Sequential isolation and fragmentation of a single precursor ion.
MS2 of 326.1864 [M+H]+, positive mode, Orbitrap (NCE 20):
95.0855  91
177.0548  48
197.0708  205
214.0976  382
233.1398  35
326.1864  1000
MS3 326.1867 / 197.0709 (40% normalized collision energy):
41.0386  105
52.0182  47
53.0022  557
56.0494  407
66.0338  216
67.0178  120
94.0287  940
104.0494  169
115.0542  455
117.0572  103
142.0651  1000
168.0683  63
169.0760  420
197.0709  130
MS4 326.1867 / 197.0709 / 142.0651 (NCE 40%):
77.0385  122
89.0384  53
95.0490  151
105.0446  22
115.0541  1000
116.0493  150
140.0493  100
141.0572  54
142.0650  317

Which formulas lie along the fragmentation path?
C19H24N3O2+, minus C7H15NO gives C12H9N2O+, minus C2HNO gives C10H8N+
Which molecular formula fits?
C19H23N3O2
Assigned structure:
Cc1nc(-c2ccccc2)ncc1C(=O)NC1CCC(CO)CC1
